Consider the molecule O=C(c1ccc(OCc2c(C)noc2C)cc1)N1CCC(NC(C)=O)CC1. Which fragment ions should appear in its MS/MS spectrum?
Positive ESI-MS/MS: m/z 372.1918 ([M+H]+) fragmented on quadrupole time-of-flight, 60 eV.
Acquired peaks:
> (93.0343, 23) = C6H5O+
> (110.0604, 5) = C6H8NO+
> (121.0295, 100) = C7H5O2+
